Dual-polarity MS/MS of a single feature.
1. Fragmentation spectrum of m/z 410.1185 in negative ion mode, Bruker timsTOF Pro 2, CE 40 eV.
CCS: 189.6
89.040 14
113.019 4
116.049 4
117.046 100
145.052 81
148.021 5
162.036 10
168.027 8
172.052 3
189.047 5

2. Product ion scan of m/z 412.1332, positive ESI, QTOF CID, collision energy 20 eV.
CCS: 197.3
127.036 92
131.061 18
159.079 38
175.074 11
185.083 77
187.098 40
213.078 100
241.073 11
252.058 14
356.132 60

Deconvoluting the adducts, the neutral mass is 411.1258 from 410.1185 as [M-H]-; 411.1259 from 412.1332 as [M+H]+.
Q: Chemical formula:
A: C19H15F2N7O2
Q: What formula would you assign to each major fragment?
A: from the [M+H]+ precursor, 252.058 C11H8F2N3O2+; 127.036 C7H5F2+
Q: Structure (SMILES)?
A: c1(Cn2nnc(-c3ccccc3)n2)nc(CC(=O)NCc2ccc(F)cc2F)no1
